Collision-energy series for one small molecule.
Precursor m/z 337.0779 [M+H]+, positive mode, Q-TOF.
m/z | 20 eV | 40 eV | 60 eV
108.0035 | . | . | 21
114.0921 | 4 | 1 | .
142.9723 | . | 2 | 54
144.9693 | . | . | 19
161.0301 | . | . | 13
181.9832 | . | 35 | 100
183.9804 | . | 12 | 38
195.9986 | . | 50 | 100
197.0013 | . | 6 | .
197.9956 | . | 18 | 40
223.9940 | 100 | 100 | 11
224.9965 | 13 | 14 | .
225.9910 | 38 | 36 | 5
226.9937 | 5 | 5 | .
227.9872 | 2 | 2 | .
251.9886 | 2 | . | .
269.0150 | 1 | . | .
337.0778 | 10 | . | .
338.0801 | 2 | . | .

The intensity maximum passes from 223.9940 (C10H7ClNOS+) at low energy to 195.9986 (C9H7ClNS+) at high energy.
{"formula": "C16H17ClN2O2S", "name": "11-chloro-N-cyclopentyl-3-oxo-7-thia-2-azatricyclo[6.4.0.0,2,6]dodeca-1(12),8,10-triene-6-carboxamide", "smiles": "O=C1CCC2(C(=O)NC3CCCC3)Sc3ccc(Cl)cc3N12"}
